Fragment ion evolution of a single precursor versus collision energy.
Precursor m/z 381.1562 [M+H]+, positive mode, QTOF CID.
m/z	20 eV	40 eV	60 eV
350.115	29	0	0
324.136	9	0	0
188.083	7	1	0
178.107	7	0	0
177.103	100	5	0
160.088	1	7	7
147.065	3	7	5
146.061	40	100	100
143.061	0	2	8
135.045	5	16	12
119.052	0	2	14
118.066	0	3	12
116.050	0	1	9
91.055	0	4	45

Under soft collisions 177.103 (C10H13N2O+) leads; under hard collisions 146.061 (C9H8NO+) leads.
Q: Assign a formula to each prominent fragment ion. 350.115 C19H16N3O4+, 177.103 C10H13N2O+, 146.061 C9H8NO+, 135.045 C8H7O2+, 119.052 C8H7O+, 118.066 C8H8N+, 91.055 C7H7+
Neutral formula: C20H20N4O4
What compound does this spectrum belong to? 2-({[5-(2,3-dihydro-1,4-benzodioxin-2-yl)-1,2,4-oxadiazol-3-yl]methyl}amino)-N,5-dimethylbenzamide
Deduced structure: CNC(=O)c1cc(C)ccc1NCc1noc(C2COc3ccccc3O2)n1
